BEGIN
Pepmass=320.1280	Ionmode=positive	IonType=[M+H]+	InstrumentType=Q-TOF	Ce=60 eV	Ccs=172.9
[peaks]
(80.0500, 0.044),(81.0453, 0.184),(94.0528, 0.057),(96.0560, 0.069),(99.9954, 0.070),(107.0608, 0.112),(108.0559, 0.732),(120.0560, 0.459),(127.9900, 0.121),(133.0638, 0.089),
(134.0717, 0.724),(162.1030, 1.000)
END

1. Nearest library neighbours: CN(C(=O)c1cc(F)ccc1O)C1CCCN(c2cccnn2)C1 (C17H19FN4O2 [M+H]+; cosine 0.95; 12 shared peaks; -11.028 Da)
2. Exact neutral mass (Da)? 319.1200
3. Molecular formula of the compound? C15H18ClN5O
4. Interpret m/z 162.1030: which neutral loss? C6H7ClN2O
5. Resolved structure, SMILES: CN(C(=O)c1cc(Cl)c[nH]1)C1CCCN(c2cccnn2)C1
